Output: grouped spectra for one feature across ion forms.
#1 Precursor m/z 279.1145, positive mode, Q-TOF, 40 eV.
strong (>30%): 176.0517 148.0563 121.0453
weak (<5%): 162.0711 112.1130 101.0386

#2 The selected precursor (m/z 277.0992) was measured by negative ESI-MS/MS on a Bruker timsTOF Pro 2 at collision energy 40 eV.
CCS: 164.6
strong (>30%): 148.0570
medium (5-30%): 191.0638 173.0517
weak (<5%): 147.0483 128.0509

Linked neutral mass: 278.1072 from 279.1145 as [M+H]+, 278.1065 from 277.0992 as [M-H]-
- Neutral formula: C14H15FN2O3
- Annotate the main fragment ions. from the [M-H]- precursor, 191.0638 C10H8FN2O-; 173.0517 C10H6FN2-; 148.0570 C9H7FN-
- Candidate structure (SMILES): Cc1cc(F)cc2[nH]c(C(=O)NCC(C)C(=O)O)cc12
